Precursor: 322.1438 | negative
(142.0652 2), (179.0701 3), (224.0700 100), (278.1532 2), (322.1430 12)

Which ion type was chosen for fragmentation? [M-H]-. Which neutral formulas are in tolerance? C15H30ClNS2 (+0.8 ppm), C8H21F4N7S (-1.4 ppm), C20H21NO3 (-3.3 ppm), C14H26ClNO5 (+3.5 ppm), C11H23FN5O3P (-3.6 ppm); 18 CHNOPSFCl formulas within 5 ppm. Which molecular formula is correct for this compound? C20H21NO3. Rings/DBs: 11. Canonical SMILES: O=C1CC(C(=O)Nc2cccc3ccccc23)C2(CCCCC2)O1. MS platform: Orbitrap ID-X. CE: NCE 15%.
